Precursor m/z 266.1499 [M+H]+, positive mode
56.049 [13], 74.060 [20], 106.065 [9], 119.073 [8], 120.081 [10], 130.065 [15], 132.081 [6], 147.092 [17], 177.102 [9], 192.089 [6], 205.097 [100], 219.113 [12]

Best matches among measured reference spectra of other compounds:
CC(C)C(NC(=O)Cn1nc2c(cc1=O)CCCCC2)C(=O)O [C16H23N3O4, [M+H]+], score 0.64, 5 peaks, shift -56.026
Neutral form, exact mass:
265.1426
Composition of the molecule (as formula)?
C13H19N3O3
Write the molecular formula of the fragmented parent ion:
C13H20N3O3+
Proposed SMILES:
NCC(O)CNc1ccc(N2CCOCC2=O)cc1
Any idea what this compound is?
4-[4-[[(2S)-3-amino-2-hydroxypropyl]amino]phenyl]morpholin-3-one
Instrument:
Orbitrap ID-X
Energy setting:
60% (normalized)
